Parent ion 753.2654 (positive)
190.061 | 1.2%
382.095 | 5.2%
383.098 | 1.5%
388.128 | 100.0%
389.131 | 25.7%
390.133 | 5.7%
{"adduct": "[2M+Na]+", "formula": "C20H19N3O4", "groups": "ester, amide, methoxy, benzene ring, pyridine, pyrimidine", "smiles": "c1cc(C)ccc1C(CC(=O)OC)NC(=O)c1cnc2ccccn2c1=O", "instrument": "Bruker timsTOF Pro 2", "collision_energy": "40 eV", "ccs": "278.2"}
